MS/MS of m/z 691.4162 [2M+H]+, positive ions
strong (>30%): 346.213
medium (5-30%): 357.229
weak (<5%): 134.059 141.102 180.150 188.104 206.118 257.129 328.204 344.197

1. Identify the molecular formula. C19H27N3O3
2. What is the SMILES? NC(=O)CC1(O)CCCN(C(=O)c2cccc(CN3CCCC3)c2)C1
3. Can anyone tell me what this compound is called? 2-(3-hydroxy-1-{3-[(pyrrolidin-1-yl)methyl]benzoyl}piperidin-3-yl)acetamide
4. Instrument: Bruker timsTOF Pro 2
5. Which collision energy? stepped 20/40/60 eV
6. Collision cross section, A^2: 252.5
